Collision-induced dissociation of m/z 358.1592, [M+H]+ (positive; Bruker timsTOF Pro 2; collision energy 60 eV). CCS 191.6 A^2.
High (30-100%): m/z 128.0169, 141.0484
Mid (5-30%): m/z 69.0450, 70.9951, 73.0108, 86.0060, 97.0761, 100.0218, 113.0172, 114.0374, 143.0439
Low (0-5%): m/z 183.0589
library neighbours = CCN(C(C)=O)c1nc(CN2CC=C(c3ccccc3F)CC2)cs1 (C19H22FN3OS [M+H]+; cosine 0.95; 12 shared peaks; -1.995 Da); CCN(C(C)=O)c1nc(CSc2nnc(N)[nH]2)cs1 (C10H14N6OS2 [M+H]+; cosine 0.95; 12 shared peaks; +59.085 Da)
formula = C19H23N3O2S
fragments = 141.0484 C6H9N2S+; 113.0172 C4H5N2S+; 100.0218 C4H6NS+
smiles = N1(Cc2csc(N(CC)C(C)=O)n2)CC=C(c2ccc(O)cc2)CC1
name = N-ethyl-N-(4-{[4-(4-hydroxyphenyl)-1,2,3,6-tetrahydropyridin-1-yl]methyl}-1,3-thiazol-2-yl)acetamide
